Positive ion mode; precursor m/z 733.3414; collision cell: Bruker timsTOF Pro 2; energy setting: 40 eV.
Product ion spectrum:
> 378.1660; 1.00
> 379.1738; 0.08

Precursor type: [2M+Na]+. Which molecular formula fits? C17H21N7O2. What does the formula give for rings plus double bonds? 11.
